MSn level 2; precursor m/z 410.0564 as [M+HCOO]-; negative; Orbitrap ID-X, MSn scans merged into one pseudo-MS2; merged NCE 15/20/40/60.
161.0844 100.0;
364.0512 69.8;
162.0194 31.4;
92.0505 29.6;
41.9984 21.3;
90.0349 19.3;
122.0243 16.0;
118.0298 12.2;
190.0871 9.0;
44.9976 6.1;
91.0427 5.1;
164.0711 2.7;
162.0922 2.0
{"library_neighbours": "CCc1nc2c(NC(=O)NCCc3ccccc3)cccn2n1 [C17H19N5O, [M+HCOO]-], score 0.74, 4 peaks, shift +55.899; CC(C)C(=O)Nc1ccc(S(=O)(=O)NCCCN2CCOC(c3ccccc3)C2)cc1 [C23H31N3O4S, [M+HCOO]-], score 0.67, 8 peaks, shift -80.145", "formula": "C18H17Cl2NO3", "diagnostic_ions": "41.9984 = cyanate", "groups": "ester; amide; benzene ring; aryl chloride", "smiles": "CC(C)C(=O)Nc1cccc(C(=O)OCc2ccc(Cl)c(Cl)c2)c1"}
